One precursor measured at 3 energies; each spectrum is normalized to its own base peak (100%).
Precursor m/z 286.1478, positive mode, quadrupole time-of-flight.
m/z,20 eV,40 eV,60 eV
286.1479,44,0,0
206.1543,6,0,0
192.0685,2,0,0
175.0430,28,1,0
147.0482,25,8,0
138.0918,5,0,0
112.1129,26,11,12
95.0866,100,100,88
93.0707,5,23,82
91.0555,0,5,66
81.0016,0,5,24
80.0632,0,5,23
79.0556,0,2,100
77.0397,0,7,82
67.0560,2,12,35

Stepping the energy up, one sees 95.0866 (C7H11+) lose its lead to 79.0556 (C6H7+).
Adduct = [M+H]+
Formula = C14H23NO3S
Smiles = CS(=O)(=O)CC1(CC(=O)NC(C2CC2)C2CC2)CC1
